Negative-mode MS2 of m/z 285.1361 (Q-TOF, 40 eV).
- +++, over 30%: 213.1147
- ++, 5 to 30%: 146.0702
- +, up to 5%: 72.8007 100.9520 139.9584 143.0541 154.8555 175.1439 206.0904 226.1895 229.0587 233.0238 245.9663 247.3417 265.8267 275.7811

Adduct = [M-H]-
Neutral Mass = 286.1430
Candidate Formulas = C8H18N10S (-1.0 ppm), C15H18N4O2 (+1.4 ppm), C11H24ClFN2O3 (-9.0 ppm), C13H17F3N4 (+9.9 ppm); 24 CHNOPSFCl formulas within 10 ppm
Formula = C15H18N4O2
Fragments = 213.1147 C12H13N4-
Rdbe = 9
Smiles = n1[nH]c(C)c(C=Cc2ncc(C(=O)O)c(C(C)C)n2)c1C
